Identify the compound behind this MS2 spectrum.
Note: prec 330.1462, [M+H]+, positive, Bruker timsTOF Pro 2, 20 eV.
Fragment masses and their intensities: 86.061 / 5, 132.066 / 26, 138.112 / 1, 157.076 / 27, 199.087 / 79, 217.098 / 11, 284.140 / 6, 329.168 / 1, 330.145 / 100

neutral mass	329.1376
precursor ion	C17H20N3O4+
fragments	284.140 C16H18N3O2+, 199.087 C12H11N2O+, 157.076 C10H9N2+, 132.066 C5H10NO3+, 86.061 C4H8NO+
neutral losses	CH2O2 (formic acid (or H2O + CO)) to 284.140
formula	C17H19N3O4
rdbe	10
groups	carboxylic acid, amide, benzene ring, morpholine, pyrazole
smiles	O=C(O)C1COCCN1C(=O)CCc1cnn(-c2ccccc2)c1
